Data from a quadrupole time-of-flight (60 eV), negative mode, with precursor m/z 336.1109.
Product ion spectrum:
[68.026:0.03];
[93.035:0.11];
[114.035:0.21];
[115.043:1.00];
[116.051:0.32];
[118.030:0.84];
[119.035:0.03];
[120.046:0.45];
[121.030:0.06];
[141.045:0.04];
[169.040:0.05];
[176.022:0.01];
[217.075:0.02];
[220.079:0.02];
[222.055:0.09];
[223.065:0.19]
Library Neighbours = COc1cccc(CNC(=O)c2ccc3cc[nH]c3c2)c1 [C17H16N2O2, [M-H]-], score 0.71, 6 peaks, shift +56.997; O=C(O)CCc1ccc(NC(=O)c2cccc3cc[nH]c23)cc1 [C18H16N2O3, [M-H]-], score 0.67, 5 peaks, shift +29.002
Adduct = [M-H]-
Formula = C17H15N5O3
Fragments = 120.046 C7H6NO-, 118.030 C7H4NO-, 116.051 C8H6N-, 115.043 C8H5N-, 114.035 C8H4N-
Rdbe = 13
Groups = amide, nitro, benzene ring
Smiles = CN(Cc1ccc([N+](=O)[O-])cc1)C(=O)c1cccc(-n2ccnn2)c1
